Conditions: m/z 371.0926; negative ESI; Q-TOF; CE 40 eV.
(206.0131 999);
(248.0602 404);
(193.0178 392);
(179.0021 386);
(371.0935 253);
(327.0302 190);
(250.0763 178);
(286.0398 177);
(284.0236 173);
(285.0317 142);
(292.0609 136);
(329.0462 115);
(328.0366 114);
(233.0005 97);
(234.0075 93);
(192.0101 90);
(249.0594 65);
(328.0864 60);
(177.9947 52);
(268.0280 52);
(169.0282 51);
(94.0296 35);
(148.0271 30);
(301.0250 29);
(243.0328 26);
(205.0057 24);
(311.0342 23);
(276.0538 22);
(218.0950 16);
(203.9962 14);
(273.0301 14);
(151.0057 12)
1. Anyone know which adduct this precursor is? [M-H]-
2. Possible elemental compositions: C15H18ClFN4O4 (-0.5 ppm), C8H17F5N6O3S (-1.1 ppm), C18H17ClN4O3 (+2.6 ppm), C16H21O8P (+6.6 ppm); 143 CHNOPSFCl formulas within 10 ppm
3. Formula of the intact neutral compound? C18H17ClN4O3
4. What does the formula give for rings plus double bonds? 12
5. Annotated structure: CCCN(Cc1nc2cc(Cl)ccc2c(=O)[nH]1)C(=O)c1cc[nH]c(=O)c1
